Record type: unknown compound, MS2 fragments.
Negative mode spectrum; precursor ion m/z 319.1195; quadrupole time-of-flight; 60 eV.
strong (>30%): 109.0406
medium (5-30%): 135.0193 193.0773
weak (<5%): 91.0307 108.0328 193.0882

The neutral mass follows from [M-H]- as 319.1195 + 1.0073 = 320.1268 Da.
Mass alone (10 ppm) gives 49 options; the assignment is C18H16N4O2, error -1.7 ppm, RDBE 13.
How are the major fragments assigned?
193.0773 C13H9N2-, loss of C5H6N2O2
135.0193 C6H3N2O2-, loss of C12H12N2
109.0406 C5H5N2O-, loss of C13H10N2O
Identified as N-(3-hydroxypyridin-2-yl)-2-{[(pyridin-3-yl)methyl]amino}benzamide (C18H16N4O2); SMILES: O=C(Nc1ncccc1O)c1ccccc1NCc1cccnc1
